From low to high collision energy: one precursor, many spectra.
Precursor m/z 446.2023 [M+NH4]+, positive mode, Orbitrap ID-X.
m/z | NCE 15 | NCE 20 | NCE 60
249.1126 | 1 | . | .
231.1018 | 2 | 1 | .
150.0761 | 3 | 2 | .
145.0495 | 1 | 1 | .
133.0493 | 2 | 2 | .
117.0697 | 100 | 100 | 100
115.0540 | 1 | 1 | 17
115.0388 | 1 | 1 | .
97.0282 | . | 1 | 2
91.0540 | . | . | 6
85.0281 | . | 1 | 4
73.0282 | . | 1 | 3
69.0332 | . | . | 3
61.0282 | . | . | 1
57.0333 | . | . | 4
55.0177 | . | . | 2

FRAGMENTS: 117.0697 C9H9+; 115.0540 C9H7+
FORMULA: C20H28O10
CLASS: Fatty Acyls / Fatty acyl glycosides
NP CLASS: Shikimates and Phenylpropanoids > Phenylpropanoids (C6-C3)
SMILES: C(=Cc1ccccc1)COC1OC(COC2OC(CO)C(O)C2O)C(O)C(O)C1O
NAME: Rosarin
REPORTED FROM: Rhodiola rosea, Rhodiola sachalinensis, among others
